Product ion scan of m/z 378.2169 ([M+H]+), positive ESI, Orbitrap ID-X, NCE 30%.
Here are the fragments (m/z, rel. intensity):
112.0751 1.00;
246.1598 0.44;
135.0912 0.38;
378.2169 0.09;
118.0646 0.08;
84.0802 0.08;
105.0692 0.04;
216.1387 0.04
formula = C23H27N3O2
groups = amide; benzene ring; pyridine; piperidine
smiles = O=C(NC1CC1c1cccnc1)C1CCN(C(=O)CCc2ccccc2)CC1
